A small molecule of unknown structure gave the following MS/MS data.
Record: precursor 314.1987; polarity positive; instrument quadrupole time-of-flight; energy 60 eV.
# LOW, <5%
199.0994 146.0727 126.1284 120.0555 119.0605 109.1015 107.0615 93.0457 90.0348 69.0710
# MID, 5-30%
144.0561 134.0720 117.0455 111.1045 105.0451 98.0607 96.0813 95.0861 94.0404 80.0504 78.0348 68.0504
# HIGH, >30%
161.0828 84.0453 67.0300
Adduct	[M+H]+
Formula	C17H23N5O
Smiles	CC(C)(C)C1NC(=O)CCC1Nc1cc(C#N)nc(C2CC2)n1
